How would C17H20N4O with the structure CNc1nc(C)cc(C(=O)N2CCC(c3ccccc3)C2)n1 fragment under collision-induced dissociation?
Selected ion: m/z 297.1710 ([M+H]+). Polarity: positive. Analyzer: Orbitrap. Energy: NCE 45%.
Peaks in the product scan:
68.049 [2] C4H6N+
81.044 [11]
91.054 [11] C7H7+
95.060 [73] C5H7N2+
97.076 [3]
122.071 [100] C6H8N3+
124.087 [6] C6H10N3+
129.070 [4] C10H9+
131.085 [18] C10H11+
146.096 [2] C10H12N+
179.093 [5] C8H11N4O+
297.172 [2] C17H21N4O+
